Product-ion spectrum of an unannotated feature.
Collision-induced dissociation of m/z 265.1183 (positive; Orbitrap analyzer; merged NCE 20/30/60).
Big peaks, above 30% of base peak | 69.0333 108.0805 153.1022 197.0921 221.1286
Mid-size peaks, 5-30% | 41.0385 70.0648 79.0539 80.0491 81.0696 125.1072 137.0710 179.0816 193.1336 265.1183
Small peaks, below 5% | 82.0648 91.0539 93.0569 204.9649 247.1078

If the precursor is [M+H]+, then M = 265.1183 - 1.0073 = 264.1110 Da.
Within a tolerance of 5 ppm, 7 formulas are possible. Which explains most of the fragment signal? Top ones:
C13H16N2O4 +0.1 ppm, 99%
C11H18F2N2OS +0.9 ppm, 87%
C8H17ClN6O2 +3.3 ppm, 71%
C7H17N6O3P +4.0 ppm, 90%
C10H17FN2O5 -4.3 ppm, 65%
Formula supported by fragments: C13H16N2O4, +0.1 ppm, RDBE 7.
Taking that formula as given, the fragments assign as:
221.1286 C12H17N2O2+, loss of carbon dioxide (CO2)
197.0921 C9H13N2O3+, loss of C4H4O
179.0816 C9H11N2O2+, loss of C4H6O2
153.1022 C8H13N2O+, loss of C5H4O3
125.1072 C7H13N2+, loss of C6H4O4
108.0805 C7H10N+, loss of C6H7NO4
69.0333 C4H5O+, loss of C9H12N2O3
Interpreted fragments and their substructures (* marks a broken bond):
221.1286 *c1ncoc1C1CCCN(C(=O)C2CC2)C1
197.0921 *N1CCCC(c2ocnc2C(=O)O)C1
153.1022 *c1ncoc1C1CCCN(*)C1
69.0333 *C(=O)C1CC1
The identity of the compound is O=C(O)c1ncoc1C1CCCN(C(=O)C2CC2)C1, formula C13H16N2O4.
The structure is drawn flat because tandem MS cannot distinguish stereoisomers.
